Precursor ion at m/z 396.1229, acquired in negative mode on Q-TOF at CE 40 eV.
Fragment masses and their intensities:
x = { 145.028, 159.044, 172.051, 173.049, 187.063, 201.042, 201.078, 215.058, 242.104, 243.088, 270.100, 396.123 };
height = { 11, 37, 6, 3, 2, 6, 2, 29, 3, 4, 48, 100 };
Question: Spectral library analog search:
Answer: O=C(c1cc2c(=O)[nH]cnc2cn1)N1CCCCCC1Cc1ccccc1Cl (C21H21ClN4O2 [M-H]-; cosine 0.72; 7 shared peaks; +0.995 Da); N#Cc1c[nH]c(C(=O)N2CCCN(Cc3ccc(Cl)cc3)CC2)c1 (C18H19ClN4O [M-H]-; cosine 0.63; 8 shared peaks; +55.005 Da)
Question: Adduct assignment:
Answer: [M-H]-
Question: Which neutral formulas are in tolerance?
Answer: C20H20ClN5O2 (-0.9 ppm), C13H25ClN5O5P (+5.0 ppm), C14H28Cl2F3N3S (-7.9 ppm); 140 CHNOPSFCl formulas within 10 ppm
Question: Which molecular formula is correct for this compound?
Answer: C20H20ClN5O2
Question: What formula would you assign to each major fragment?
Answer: 270.100 C13H12N5O2-; 215.058 C10H7N4O2-; 201.042 C9H5N4O2-
Question: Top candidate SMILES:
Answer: O=C(c1cc2c(=O)[nH]cnc2cn1)N1CCCN(Cc2ccc(Cl)cc2)CC1
